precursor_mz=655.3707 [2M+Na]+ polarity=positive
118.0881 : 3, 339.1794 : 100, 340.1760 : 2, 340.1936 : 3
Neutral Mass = 316.1899
Formula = C17H24N4O2
Fragments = 339.1794 C17H24N4NaO2+
Rdbe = 8
Smiles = CN(C)c1ccc(C(=O)NC2C3CCOC3C23CCCC3)nn1
Instrument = Bruker timsTOF Pro 2
Collision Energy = 40 eV
